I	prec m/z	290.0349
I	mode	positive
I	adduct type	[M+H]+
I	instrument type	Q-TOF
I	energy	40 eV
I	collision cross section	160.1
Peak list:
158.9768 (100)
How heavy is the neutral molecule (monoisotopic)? 289.0272
Best-fit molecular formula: C12H13Cl2NO3
Putative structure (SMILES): CC(Cc1ccc(Cl)cc1Cl)C(=O)NCC(=O)O
